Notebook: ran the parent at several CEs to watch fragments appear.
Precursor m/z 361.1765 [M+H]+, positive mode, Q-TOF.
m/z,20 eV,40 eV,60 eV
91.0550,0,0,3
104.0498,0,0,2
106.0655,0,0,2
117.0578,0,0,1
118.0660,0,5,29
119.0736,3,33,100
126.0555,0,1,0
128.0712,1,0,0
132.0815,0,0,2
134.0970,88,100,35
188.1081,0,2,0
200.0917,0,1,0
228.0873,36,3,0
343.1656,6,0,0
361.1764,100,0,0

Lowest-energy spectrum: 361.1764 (C19H25N2O5+) on top. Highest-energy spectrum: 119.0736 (C8H9N+) on top.
Question: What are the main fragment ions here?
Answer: 228.0873 C10H14NO5+, 134.0970 C9H12N+, 119.0736 C8H9N+, 118.0660 C8H8N+
Question: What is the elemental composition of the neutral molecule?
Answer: C19H24N2O5
Question: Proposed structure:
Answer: O=C1CC(C(=O)N2CCOC(CC(=O)O)C2)CN1c1ccccc1CC
